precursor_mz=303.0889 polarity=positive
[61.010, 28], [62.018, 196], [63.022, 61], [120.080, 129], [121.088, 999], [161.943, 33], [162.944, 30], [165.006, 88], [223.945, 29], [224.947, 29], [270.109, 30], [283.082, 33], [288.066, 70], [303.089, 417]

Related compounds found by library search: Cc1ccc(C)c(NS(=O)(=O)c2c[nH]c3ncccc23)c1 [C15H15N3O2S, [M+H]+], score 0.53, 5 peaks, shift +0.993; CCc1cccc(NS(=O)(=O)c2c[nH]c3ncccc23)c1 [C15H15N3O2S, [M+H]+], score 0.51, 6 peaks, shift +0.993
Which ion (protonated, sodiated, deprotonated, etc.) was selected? [M+H]+
Possible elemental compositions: C12H13F3N4S (+1.1 ppm), C13H18O6S (-2.6 ppm), C8H12FN8O2P (+3.8 ppm); 26 CHNOPSFCl formulas within 5 ppm
Composition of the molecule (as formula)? C12H13F3N4S
Which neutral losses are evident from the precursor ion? CH3 (a methyl radical) to 288.066, FH (hydrogen fluoride) to 283.082
Please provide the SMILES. CN(C)c1cccc(-n2c(C(F)(F)F)nn(C)c2=S)c1
MS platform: Orbitrap ID-X
Energy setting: NCE 30%
